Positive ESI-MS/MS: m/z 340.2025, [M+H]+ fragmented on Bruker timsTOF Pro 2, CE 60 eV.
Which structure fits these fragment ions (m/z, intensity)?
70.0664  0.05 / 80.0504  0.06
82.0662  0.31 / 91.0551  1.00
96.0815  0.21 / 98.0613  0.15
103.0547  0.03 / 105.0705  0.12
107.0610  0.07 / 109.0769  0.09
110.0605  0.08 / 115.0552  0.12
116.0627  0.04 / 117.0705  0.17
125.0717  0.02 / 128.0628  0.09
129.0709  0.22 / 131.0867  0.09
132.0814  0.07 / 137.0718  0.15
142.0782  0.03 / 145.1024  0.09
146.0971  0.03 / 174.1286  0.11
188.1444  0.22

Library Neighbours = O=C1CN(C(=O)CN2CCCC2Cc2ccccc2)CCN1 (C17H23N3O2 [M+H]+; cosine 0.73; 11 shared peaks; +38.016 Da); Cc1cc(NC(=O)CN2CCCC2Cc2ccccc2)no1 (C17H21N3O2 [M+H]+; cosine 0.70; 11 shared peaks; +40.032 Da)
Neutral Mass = 339.1947
Candidate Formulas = C15H28F3N3S (-1.1 ppm), C20H25N3O2 (+1.6 ppm), C15H25F4N3O (+5.4 ppm), C12H30ClN7S (-5.8 ppm); 29 CHNOPSFCl formulas within 10 ppm
Formula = C20H25N3O2
Diagnostic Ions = 91.0551 = benzyl/tropylium
Groups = amide, benzene ring, piperidine, pyrimidine
Smiles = Cc1ncn(CC(=O)N2CCC(Cc3ccccc3)CC2)c(=O)c1C
